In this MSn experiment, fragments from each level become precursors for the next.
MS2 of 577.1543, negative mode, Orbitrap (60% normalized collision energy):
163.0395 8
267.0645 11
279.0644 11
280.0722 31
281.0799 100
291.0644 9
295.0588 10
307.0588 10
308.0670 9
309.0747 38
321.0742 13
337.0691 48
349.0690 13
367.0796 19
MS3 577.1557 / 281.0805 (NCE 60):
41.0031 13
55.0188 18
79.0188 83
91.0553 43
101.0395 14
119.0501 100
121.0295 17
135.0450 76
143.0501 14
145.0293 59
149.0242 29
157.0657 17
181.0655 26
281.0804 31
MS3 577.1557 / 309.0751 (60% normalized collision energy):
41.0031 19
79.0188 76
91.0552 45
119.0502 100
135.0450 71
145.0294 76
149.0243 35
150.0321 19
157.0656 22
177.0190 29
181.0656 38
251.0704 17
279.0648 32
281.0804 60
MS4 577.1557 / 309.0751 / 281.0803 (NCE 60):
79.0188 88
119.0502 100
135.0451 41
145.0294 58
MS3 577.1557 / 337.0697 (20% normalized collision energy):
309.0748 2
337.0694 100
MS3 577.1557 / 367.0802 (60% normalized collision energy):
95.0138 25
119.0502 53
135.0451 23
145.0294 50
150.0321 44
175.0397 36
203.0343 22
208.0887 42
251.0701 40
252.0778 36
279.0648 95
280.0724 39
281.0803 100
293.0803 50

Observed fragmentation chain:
C27H29O14-, minus C10H16O10 gives C17H13O4-
C27H29O14-, minus C9H16O9 gives C18H13O5-, minus CO gives C17H13O4-
C27H29O14-, minus C8H16O8 gives C19H13O6-
C27H29O14-, minus C7H14O7 gives C20H15O7-
{"adduct": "[M-H]-", "formula": "C27H30O14", "np_class": "Shikimates and Phenylpropanoids / Flavonoids", "smiles": "O=c1cc(-c2ccccc2)oc2c(C3OC(CO)C(O)C(O)C3O)c(O)c(C3OC(CO)C(O)C(O)C3O)c(O)c12", "name": "chrisin-6,8-C-glycoside"}
